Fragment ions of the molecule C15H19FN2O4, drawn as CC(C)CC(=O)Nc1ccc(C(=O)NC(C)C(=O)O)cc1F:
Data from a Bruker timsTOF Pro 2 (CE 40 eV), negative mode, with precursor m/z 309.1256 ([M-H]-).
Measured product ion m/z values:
174.0920 | 100 / 158.0611 | 24 / 131.0379 | 16 / 120.0460 | 3 / 118.0301 | 5
CCS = 186.4
